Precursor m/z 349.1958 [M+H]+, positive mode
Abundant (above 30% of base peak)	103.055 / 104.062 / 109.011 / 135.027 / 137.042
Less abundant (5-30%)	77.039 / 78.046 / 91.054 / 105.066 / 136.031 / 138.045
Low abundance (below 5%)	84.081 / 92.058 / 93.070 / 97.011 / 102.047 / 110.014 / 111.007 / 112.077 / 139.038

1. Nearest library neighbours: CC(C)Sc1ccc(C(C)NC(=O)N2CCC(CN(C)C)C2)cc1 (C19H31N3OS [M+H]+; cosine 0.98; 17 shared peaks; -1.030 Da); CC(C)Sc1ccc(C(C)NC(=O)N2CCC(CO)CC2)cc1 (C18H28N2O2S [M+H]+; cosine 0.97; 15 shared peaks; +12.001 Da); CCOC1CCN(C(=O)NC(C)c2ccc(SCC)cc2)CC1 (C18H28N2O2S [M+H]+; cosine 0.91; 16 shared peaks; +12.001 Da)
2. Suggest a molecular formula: C19H28N2O2S
3. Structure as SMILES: CC(=O)N1CCC(C(=O)NC(C)c2ccc(SC(C)C)cc2)CC1
4. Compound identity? 1-acetyl-N-{1-[4-(propan-2-ylsulfanyl)phenyl]ethyl}piperidine-4-carboxamide
5. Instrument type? Bruker timsTOF Pro 2
6. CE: 60 eV
7. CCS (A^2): 179.0
